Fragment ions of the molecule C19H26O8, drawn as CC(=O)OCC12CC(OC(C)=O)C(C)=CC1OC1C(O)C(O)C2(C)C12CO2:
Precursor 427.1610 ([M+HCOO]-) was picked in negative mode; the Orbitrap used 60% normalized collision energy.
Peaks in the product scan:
44.9979 [100] (CHO2-), 174.0682 [2] (C11H10O2-), 175.0764 [2] (C11H11O2-), 177.0913 [4] (C11H13O2-), 207.1015 [4] (C12H15O3-), 235.1330 [20] (C14H19O3-), 247.1330 [9] (C15H19O3-), 265.1429 [7] (C15H21O4-)
